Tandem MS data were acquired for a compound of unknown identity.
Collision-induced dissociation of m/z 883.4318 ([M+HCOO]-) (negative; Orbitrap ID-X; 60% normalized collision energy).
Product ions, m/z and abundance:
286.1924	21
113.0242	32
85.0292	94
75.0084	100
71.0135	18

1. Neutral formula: C43H66O16
2. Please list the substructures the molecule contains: carboxylic acid, ester, alcohol, methoxy, glycoside
3. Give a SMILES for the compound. COC(=O)C1(C)CCC2(C(=O)OC3OC(CO)C(O)C(O)C3O)CCC3(C)C(=CCC4C5(C)CCC(OC6OC(C(=O)O)C(O)C(O)C6O)C(C)(C)C5CCC43C)C2C1
